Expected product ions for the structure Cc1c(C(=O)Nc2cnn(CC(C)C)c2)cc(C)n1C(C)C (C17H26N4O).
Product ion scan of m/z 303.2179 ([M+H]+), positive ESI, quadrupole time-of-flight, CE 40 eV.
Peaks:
mz[122.0605]=1000 = C7H8NO+
mz[164.1075]=977 = C10H14NO+
mz[96.0813]=376 = C6H10N+
mz[138.1283]=180 = C9H16N+
mz[110.0355]=177 = C4H4N3O+
mz[188.0819]=52 = C10H10N3O+
mz[81.0574]=42
mz[247.1542]=41 = C13H19N4O+
mz[133.0764]=41 = C8H9N2+
mz[160.0872]=29
mz[94.0651]=23 = C6H8N+
mz[166.0975]=23 = C8H12N3O+
CCS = 185.9
